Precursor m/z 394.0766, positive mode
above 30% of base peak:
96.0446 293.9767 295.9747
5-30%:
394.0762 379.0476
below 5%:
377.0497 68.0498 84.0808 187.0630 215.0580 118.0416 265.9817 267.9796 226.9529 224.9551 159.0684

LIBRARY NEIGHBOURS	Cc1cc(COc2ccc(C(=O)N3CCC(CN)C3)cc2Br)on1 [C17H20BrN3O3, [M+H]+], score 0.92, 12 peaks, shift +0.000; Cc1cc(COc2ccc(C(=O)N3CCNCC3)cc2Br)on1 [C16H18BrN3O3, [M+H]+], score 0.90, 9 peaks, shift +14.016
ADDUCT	[M+H]+
FORMULA	C17H20BrN3O3
SMILES	Cc1cc(COc2ccc(C(=O)N3CCC(N)CC3)cc2Br)on1
INSTRUMENT	Bruker timsTOF Pro 2
COLLISION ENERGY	20/40/60 eV combined
CCS	188.4
